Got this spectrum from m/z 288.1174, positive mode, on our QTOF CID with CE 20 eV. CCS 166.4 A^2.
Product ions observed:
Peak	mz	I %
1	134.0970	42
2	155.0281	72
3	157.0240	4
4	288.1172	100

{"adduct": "[M+H]+", "formula": "C15H17N3OS", "name": "N,3-dimethyl-4-(1,2,3,4-tetrahydroisoquinoline-2-carbonyl)-1,2-thiazol-5-amine", "smiles": "CNc1snc(C)c1C(=O)N1CCc2ccccc2C1"}
